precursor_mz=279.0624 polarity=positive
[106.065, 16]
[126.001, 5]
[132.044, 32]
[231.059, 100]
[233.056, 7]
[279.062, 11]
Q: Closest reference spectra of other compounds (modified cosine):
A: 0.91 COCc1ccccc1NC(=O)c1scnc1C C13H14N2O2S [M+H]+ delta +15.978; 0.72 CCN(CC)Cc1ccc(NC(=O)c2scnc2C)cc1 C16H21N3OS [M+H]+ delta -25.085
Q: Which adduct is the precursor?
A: [M+H]+
Q: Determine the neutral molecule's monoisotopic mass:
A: 278.0548
Q: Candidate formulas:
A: C9H11FN2O7 (+0.3 ppm), C13H14N2OS2 (+1.3 ppm), C12H11ClN4O2 (-6.9 ppm), C9H11F5O4 (-9.4 ppm); 54 CHNOPSFCl formulas within 10 ppm
Q: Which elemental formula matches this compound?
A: C13H14N2OS2
Q: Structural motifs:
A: amide, thioether, benzene ring, thiazole
Q: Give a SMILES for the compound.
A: c1(C(=O)Nc2ccccc2CSC)scnc1C
Q: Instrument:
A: Bruker timsTOF Pro 2
Q: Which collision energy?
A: 20 eV
Q: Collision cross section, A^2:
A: 163.7
